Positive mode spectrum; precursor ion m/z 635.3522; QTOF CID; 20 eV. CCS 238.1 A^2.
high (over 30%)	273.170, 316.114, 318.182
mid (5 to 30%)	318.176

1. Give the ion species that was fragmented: [2M+H]+
2. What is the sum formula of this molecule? C17H23N3O3
3. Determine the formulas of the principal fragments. 318.182 C17H24N3O3+
